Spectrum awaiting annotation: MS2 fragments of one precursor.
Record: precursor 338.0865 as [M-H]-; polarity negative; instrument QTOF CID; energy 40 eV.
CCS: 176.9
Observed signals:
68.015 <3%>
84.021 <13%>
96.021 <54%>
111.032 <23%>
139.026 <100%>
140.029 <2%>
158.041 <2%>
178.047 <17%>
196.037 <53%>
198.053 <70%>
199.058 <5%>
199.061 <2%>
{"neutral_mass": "339.0943", "precursor_ion": "C14H11F3N5O2-", "fragments": "198.053 C10H7F3N-; 196.037 C10H5F3N-; 178.047 C10H6F2N-; 139.026 C4H3N4O2-; 111.032 C3H3N4O-; 96.021 C3H2N3O-; 84.021 C2H2N3O-", "formula": "C14H12F3N5O2", "rdbe": "10", "groups": "amide; benzene ring; indole; trifluoromethyl", "smiles": "Cn1c(C(=O)NCc2n[nH]c(=O)[nH]2)cc2cc(C(F)(F)F)ccc21", "name": "1-methyl-N-[(5-oxo-4,5-dihydro-1H-1,2,4-triazol-3-yl)methyl]-5-(trifluoromethyl)-1H-indole-2-carboxamide"}
